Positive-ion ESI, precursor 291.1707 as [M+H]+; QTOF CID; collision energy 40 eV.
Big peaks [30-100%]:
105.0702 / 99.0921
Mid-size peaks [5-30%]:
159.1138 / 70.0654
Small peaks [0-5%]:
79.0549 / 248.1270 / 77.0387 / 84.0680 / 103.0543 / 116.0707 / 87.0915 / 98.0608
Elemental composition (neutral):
C16H22N2O3
Substructures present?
carboxylic acid; amide; tertiary amine; benzene ring; piperazine
SMILES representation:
Cc1ccccc1CC(=O)N1CCN(CCC(=O)O)CC1
